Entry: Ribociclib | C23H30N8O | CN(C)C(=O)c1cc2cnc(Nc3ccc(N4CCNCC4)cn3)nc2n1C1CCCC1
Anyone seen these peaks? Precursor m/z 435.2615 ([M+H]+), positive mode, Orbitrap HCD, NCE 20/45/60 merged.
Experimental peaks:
83.0602 [2] C4H7N2+; 162.1026 [3] C9H12N3+; 180.1132 [9]; 189.1134 [8] C10H13N4+; 251.1039 [2] C13H11N6+; 252.1116 [100]; 267.0987 [26]; 294.1462 [83] C15H16N7+; 309.1333 [22] C15H15N7O+; 322.1413 [47] C16H16N7O+; 367.1988 [11] C18H23N8O+; 394.1762 [3]; 435.2616 [95] C23H31N8O+.
